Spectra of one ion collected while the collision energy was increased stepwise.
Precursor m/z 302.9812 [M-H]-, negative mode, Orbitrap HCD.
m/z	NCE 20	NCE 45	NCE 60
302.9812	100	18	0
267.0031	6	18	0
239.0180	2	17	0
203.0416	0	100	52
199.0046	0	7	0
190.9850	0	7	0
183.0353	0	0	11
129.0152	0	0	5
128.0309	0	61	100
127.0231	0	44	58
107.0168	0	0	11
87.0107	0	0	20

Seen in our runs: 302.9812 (C11H6ClF2N2O2S-) tops the low-energy scan, 128.0309 (C6H4F2N-) tops the high-energy scan.
- Peak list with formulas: 267.0031 C11H5F2N2O2S-, 128.0309 C6H4F2N-, 127.0231 C6H3F2N-, 107.0168 C6H2FN-, 87.0107 C6HN-
- Best-fit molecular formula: C11H7ClF2N2O2S
- SMILES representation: O=S(=O)(Nc1ccc(F)c(F)c1)c1cccnc1Cl
